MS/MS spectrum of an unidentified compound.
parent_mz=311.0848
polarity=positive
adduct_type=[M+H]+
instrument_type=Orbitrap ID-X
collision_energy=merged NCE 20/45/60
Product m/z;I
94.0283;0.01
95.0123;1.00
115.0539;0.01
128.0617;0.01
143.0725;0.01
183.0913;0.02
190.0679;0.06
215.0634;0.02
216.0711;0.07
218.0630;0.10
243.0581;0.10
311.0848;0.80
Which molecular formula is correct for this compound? C17H14N2O2S. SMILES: Cn1c2c(sc1=NC(=O)c1ccco1)CCc1ccccc1-2.
